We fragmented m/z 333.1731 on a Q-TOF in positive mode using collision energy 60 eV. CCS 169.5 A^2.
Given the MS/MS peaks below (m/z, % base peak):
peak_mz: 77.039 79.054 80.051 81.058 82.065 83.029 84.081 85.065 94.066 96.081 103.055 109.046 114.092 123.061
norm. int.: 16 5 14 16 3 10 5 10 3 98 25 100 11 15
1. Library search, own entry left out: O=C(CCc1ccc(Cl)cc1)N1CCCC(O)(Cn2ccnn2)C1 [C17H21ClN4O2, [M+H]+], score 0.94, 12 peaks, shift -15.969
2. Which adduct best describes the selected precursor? [M+H]+
3. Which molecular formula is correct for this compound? C17H21FN4O2
4. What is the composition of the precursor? C17H22FN4O2+
5. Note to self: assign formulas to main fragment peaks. 109.046 C7H6F+, 103.055 C8H7+, 96.081 C6H10N+
6. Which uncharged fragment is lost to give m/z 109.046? C10H16N4O2
7. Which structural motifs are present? amide, alcohol, benzene ring, piperidine, aryl fluoride
8. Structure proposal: OC1(Cn2ccnn2)CCCN(C(=O)CCc2ccc(F)cc2)C1
9. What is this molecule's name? 3-(4-fluorophenyl)-1-{3-hydroxy-3-[(1H-1,2,3-triazol-1-yl)methyl]piperidin-1-yl}propan-1-one
